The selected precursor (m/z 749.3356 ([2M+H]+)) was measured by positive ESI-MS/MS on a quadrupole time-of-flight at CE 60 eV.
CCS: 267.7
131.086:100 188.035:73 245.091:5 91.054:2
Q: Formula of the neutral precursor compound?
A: C23H22N2O3
Q: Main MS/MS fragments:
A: 245.091 C13H13N2O3+, 188.035 C10H6NO3+, 131.086 C10H11+
Q: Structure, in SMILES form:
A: CN1C(=O)c2ccc(C(=O)N(C3CC3)C3CCCc4ccccc43)cc2C1=O
